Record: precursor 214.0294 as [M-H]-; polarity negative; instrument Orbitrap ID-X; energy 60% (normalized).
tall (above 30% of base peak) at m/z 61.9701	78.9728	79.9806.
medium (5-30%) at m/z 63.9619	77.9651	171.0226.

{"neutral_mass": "215.0365", "precursor_ion": "C7H8N3O3S-", "fragments": "171.0226 C6H7N2O2S-, 79.9806 H2NO2S-, 78.9728 HNO2S-, 77.9651 NO2S-, 63.9619 O2S-, 61.9701 NOS-", "neutral_losses": "CHNO (isocyanic acid) to 171.0226", "formula": "C7H9N3O3S", "rdbe": "5", "class": "Benzenesulfonamides", "groups": "aniline nitrogen, sulfonamide, urea, benzene ring", "name": "Sulfacarbamide", "smiles": "NC(=O)NS(=O)(=O)c1ccc(N)cc1"}
